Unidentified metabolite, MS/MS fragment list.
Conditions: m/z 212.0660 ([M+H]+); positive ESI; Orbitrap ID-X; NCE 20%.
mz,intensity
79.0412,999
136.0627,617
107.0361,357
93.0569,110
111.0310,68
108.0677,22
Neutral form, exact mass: 211.0593. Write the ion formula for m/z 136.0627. C7H8N2O+. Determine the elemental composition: C8H9N3O4. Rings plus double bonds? 6. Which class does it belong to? Pyridinecarboxylic acids and derivatives. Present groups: amide, nitro, pyridine. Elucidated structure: O(CCNC(=O)c1cccnc1)[N+](=O)[O-]. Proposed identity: Nicorandil.
